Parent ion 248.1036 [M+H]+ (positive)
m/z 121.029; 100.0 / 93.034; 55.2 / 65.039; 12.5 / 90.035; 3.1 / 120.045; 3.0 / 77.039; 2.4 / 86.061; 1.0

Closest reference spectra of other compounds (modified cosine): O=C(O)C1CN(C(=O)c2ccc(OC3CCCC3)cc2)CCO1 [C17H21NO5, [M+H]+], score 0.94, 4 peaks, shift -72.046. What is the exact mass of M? 247.0957. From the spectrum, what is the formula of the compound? C12H13N3O3. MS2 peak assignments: 120.045 C7H6NO+, 93.034 C6H5O+, 65.039 C5H5+. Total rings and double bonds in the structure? 8. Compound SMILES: CCNC(=O)COc1ccc(-c2nnco2)cc1. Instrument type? Bruker timsTOF Pro 2. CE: 60 eV. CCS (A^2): 158.5.
